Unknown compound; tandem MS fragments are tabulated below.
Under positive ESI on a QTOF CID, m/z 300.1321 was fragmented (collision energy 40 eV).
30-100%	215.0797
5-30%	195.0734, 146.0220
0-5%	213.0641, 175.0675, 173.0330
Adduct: [M+H]+
Formula: C14H16F3N3O
Smiles: O=C(NC1CC1)C1CCCN1c1cccc(C(F)(F)F)n1
